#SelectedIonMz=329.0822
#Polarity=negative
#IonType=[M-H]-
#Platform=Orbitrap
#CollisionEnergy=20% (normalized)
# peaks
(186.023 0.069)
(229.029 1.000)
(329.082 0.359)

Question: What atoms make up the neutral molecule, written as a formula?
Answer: C13H18N2O6S
Question: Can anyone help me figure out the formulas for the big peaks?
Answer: 229.029 C8H9N2O4S-, 186.023 C7H8NO3S-
Question: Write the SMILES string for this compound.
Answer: COc1ccc(S(=O)(=O)NC(C)(C)CC(=O)O)cc1C(N)=O
